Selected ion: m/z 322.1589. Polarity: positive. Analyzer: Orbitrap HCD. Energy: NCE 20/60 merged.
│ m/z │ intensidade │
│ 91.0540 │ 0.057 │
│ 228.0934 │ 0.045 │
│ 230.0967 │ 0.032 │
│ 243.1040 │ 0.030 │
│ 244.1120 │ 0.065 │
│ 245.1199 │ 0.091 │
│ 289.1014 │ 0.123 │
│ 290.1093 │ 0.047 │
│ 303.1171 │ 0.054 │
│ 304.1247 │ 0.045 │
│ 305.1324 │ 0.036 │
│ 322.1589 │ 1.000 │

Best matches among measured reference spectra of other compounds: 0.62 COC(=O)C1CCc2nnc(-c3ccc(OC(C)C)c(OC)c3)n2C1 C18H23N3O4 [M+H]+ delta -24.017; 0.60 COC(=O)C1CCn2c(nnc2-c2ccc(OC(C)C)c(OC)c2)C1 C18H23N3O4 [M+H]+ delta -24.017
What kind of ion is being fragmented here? [M+H]+
Monoisotopic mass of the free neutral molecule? 321.1517
State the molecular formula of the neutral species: C24H19N
Annotated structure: Nc1c(-c2ccccc2)cc(-c2ccccc2)cc1-c1ccccc1
Title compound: 2,4,6-Triphenylaniline
